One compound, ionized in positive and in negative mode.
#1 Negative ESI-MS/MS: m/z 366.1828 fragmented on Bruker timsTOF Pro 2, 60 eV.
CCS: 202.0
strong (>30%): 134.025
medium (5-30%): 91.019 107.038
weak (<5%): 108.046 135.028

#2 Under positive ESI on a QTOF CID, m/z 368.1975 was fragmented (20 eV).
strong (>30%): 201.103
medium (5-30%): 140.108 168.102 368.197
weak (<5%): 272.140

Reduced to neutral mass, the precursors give 367.1901 from 366.1828 as [M-H]-, 367.1902 from 368.1975 as [M+H]+.
Formula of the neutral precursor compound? C21H25N3O3. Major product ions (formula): from the [M-H]- precursor, 134.025 C7H4NO2-, 107.038 C6H5NO-, 91.019 C6H3O-. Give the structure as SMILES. CC(NC(=O)C1CCCC1)C(=O)Nc1cccc(OCc2ccccn2)c1.
